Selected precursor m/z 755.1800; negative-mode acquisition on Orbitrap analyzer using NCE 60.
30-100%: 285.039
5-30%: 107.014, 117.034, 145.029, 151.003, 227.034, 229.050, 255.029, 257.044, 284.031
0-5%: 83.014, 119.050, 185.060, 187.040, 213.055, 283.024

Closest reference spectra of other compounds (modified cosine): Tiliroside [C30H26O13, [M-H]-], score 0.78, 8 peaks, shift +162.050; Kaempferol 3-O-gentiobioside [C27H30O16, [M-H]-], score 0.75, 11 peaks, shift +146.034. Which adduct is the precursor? [M-H]-. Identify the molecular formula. C36H36O18. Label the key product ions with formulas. 285.039 C15H9O6-; 151.003 C7H3O4-; 145.029 C9H5O2-. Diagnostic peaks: 151.003 = flavonoid A-ring RDA ion (1,3A-). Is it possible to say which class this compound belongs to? Flavonoids / Flavonoid glycosides. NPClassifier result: Shikimates and Phenylpropanoids; Flavonoids; Flavonols. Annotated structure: O=C(C=Cc1ccc(O)cc1)OC1C(Oc2c(-c3ccc(O)cc3)oc3cc(OC4OC(CO)C(O)C(O)C4O)cc(O)c3c2=O)OC(CO)C(O)C1O.
